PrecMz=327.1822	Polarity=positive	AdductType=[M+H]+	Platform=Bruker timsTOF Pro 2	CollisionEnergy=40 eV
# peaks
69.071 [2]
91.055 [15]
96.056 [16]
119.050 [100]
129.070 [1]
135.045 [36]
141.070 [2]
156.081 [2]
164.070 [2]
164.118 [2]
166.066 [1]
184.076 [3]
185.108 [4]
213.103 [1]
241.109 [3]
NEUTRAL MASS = 326.1743
CANDIDATE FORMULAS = C10H24ClFN8O (+1.1 ppm), C18H22N4O2 (+2.0 ppm), C13H28FN2O4P (-6.6 ppm), C15H28F2O3S (+6.7 ppm); 33 CHNOPSFCl formulas within 10 ppm
FORMULA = C18H22N4O2
PRECURSOR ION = C18H23N4O2+
FRAGMENTS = 135.045 C8H7O2+; 119.050 C8H7O+; 96.056 C4H6N3+
SMILES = CC1CC(n2nnc3c2CN(Cc2cccc(C(=O)O)c2)CC3)C1
